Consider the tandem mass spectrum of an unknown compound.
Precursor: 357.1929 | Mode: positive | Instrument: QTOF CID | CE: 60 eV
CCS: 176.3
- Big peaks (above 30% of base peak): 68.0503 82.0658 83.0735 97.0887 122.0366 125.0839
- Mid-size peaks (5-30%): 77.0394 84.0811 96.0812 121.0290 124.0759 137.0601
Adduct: [M+H]+
Neutral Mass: 356.1848
Precursor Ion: C19H25N4O3+
Fragments: 97.0887 C6H11N+, 96.0812 C6H10N+, 83.0735 C5H9N+, 82.0658 C5H8N+, 68.0503 C4H6N+
Diagnostic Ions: 77.0394 = phenyl
Formula: C19H24N4O3
Rdbe: 10
Groups: amide; methoxy; benzene ring; pyrrolidine
Smiles: C1CC1c1cn(CC2CCCN2C(=O)COc2ccccc2OC)nn1
